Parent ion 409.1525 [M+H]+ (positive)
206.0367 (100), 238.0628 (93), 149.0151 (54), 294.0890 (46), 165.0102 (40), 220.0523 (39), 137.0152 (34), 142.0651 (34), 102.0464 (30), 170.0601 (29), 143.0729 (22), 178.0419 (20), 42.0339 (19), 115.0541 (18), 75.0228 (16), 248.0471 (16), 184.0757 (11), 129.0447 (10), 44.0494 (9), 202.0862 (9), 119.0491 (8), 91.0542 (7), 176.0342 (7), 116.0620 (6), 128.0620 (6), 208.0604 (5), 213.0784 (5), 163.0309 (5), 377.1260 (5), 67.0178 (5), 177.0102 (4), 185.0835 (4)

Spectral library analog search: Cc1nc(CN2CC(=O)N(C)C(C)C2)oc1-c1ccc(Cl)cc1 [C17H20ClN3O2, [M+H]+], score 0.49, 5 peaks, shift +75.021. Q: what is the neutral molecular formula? C20H25ClN2O5. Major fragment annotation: 294.0890 C15H17ClNO3+, 238.0628 C12H13ClNO2+, 206.0367 C11H9ClNO+. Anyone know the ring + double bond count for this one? 9. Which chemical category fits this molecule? Pyridines and derivatives / Hydropyridines. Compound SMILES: CCOC(=O)C1=C(COCCN)NC(C)=C(C(=O)OC)C1c1ccccc1Cl. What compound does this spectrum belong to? Levamlodipine. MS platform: Orbitrap ID-X, MSn scans merged into one pseudo-MS2. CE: stepped or merged NCE 15/20/40/60.
